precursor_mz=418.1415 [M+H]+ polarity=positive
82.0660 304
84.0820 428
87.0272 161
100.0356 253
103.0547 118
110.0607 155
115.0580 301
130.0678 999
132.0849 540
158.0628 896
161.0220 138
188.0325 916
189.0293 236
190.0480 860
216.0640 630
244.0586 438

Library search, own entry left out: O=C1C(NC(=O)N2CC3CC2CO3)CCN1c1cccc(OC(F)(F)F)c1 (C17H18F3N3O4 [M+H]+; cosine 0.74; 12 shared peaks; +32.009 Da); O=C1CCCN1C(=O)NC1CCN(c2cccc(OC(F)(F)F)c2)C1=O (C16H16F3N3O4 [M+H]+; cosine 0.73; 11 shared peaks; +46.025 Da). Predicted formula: C18H22F3N3O3S. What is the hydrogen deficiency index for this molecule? 8. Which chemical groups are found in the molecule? lactam, urea, thioether, benzene ring, pyrrolidine, trifluoromethyl. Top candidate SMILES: CSCC1CCN(C(=O)NC2CCN(c3cccc(OC(F)(F)F)c3)C2=O)C1. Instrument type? Bruker timsTOF Pro 2. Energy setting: 60 eV. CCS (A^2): 202.6.
